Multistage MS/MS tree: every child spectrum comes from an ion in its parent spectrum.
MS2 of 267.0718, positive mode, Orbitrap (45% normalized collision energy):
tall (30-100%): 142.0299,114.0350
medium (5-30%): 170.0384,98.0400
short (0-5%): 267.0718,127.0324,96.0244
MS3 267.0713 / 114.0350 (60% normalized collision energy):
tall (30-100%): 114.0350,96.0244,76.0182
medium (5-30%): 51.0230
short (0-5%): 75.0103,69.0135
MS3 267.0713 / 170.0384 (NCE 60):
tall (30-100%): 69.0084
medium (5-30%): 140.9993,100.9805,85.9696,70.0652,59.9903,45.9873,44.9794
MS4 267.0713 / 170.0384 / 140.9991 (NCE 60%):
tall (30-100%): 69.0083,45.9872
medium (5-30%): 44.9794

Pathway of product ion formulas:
C11H12FN4OS+, minus C5H4FN gives C6H8N3OS+, minus C2H5 gives C4H3N3OS+
{"adduct": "[M+H]+", "formula": "C11H11FN4OS", "smiles": "CCCc1nnc(NC(=O)c2ccc(F)cn2)s1"}
